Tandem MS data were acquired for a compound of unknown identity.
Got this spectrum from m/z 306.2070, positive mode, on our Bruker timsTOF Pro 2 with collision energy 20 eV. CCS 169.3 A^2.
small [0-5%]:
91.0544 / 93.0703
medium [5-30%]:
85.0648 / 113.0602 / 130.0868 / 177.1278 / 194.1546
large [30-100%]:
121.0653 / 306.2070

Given [M+H]+, one obtains M = 306.2070 - 1.0073 = 305.1997 Da.
10 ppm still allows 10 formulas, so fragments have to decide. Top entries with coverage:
C15H28FNO4 -1.7 ppm, 19%
C18H27NO3 +2.1 ppm, 100%
C12H28N5O2P +5.4 ppm, 34%
C11H24FN7O2 +7.1 ppm, 37%
C18H27NO3 explains the most fragment signal, so it is taken as the formula (+2.1 ppm, 6 rings plus double bonds).
Annotated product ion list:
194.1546 C12H20NO+, loss of C6H8O2
130.0868 C6H12NO2+, loss of C12H16O
121.0653 C8H9O+, loss of C10H19NO2
113.0602 C6H9O2+, loss of C12H19NO
85.0648 C5H9O+, loss of C13H19NO2
Each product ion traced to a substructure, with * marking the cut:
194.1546 *NC(Cc1ccccc1OC)C(C)C
130.0868 *NC(=O)C1CCOCC1
121.0653 *Cc1ccccc1OC
113.0602 *C(=O)C1CCOCC1
The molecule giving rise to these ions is COc1ccccc1CC(NC(=O)C1CCOCC1)C(C)C (C18H27NO3).
